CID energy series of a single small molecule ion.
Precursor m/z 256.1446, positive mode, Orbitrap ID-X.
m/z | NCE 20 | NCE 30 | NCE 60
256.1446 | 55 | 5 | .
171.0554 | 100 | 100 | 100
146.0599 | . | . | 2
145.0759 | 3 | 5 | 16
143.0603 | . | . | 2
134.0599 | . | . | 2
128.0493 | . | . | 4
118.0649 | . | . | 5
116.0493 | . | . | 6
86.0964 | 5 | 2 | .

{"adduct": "[M+H]+", "fragments": "171.0554 C10H7N2O+, 145.0759 C9H9N2+", "formula": "C15H17N3O", "smiles": "O=C(Nc1cnc2ccccc2c1)NC1CCCC1"}
